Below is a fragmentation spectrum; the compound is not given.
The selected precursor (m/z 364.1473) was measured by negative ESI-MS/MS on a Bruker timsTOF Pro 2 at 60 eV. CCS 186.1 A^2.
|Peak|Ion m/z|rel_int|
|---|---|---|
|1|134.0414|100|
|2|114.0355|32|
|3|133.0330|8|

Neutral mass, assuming [M-H]-: 364.1473 + 1.0073 = 365.1546 Da.
formula_candidates=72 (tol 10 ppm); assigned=C21H20FN3O2; error=+1.7 ppm; rdbe=13
Assign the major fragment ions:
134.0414 C8H5FN-, loss of C13H14N2O2
133.0330 C8H4FN-, loss of C13H15N2O2
Substructures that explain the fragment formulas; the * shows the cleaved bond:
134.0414 *c1cc2cc(F)ccc2[nH]1
133.0330 *c1cc2cc(F)ccc2[nH]1
The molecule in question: 5-fluoro-N-{1-[3-(2-oxopyrrolidin-1-yl)phenyl]ethyl}-1H-indole-2-carboxamide (C21H20FN3O2), SMILES c1c(F)ccc2[nH]c(C(=O)NC(C)c3cccc(N4CCCC4=O)c3)cc12.
